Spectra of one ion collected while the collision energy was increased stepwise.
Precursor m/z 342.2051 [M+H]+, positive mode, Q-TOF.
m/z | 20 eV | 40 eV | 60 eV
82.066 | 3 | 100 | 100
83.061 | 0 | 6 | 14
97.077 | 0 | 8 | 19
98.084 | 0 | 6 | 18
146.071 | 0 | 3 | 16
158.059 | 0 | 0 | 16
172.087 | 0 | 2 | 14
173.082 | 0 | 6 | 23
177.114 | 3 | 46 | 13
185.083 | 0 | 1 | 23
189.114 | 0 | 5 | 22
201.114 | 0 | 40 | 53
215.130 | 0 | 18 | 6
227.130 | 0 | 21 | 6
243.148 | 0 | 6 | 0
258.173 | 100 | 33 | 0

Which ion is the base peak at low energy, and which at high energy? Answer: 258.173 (C14H20N5+) and 82.066 (C5H8N+), respectively.
Identify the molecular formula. C17H23N7O
Proposed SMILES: CCc1nnc(N2CCN(C)C(c3nc(C)no3)C2)c(C#N)c1CC
